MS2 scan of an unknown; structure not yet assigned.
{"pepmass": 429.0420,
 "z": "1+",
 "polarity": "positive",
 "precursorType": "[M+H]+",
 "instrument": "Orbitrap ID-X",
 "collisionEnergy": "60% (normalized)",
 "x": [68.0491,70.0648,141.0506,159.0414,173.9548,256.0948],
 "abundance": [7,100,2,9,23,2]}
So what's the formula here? C18H16BrF3N2O2
Identify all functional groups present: amide; benzene ring; pyridine; pyrrolidine; trifluoromethyl; aryl bromide
Structure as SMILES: O=C(Cc1cccc(C(F)(F)F)c1)N1CCC(Oc2ccc(Br)cn2)C1
